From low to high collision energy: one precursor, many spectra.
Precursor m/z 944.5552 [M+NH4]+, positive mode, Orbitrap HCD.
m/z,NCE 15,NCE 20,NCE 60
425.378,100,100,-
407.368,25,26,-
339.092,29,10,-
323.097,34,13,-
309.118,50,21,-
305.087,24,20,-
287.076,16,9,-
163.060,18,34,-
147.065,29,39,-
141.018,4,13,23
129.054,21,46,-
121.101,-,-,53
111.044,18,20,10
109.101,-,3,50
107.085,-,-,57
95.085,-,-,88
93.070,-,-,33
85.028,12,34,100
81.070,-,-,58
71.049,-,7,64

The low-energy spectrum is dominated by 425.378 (C30H49O+), the high-energy spectrum by 85.028 (C4H5O2+).
Major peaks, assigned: 425.378 C30H49O+; 407.368 C30H47+; 323.097 C12H19O10+; 309.118 C12H21O9+; 305.087 C12H17O9+; 287.076 C12H15O8+; 163.060 C6H11O5+; 147.065 C6H11O4+. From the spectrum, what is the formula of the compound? C48H78O17. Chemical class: Terpene glycosides. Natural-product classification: Terpenoids > Triterpenoids. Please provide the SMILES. CC1OC(OC2C(OC3C(OC4CCC5(C)C(CCC6(C)C5CC=C5C7CC(C)(C)CC(O)C7(C)CCC56C)C4(C)C)OC(C(=O)O)C(O)C3O)OC(CO)C(O)C2O)C(O)C(O)C1O. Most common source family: Fabaceae.
